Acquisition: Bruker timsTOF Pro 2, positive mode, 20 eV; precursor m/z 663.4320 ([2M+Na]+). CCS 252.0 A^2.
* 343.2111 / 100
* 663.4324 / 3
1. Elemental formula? C17H28N4O2
2. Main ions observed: 343.2111 C17H28N4NaO2+
3. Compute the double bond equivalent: 6
